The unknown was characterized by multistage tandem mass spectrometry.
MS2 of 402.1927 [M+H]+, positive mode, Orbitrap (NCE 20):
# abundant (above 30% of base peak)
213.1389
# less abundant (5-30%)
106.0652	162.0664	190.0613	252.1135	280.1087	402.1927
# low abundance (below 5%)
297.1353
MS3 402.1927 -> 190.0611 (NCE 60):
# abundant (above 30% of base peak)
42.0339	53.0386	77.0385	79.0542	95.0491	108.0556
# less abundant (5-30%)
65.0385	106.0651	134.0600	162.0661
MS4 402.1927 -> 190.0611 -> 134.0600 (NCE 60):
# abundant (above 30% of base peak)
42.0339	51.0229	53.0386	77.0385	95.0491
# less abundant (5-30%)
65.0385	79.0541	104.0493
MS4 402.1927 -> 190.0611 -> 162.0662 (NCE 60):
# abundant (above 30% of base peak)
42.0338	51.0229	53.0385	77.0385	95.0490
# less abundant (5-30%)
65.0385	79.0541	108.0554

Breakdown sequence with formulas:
C23H24N5O2+ -(C14H16N2)-> C9H8N3O2+ -(CN2O)-> C8H8NO+
C23H24N5O2+ -(C14H16N2)-> C9H8N3O2+ -(CO)-> C8H8N3O+
{"formula": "C23H23N5O2", "smiles": "Cc1nc2cc[nH]n2c(=O)c1CC(=O)N(Cc1ccccc1)C(C)c1ccccn1"}
